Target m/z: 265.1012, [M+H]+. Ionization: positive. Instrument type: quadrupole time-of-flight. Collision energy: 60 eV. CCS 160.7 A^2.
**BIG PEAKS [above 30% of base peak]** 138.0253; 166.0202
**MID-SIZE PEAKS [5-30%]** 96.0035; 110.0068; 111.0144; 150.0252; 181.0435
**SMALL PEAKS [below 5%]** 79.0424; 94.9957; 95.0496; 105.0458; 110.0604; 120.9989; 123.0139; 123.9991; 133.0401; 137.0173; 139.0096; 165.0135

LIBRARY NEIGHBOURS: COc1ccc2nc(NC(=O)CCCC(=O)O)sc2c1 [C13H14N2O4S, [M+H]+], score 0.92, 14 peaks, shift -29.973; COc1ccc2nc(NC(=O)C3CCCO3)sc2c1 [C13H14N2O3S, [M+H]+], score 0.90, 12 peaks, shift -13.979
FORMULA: C13H16N2O2S
RDBE: 7
NAME: N-(6-methoxy-1,3-benzothiazol-2-yl)-3-methylbutanamide
SMILES: COc1ccc2nc(NC(=O)CC(C)C)sc2c1
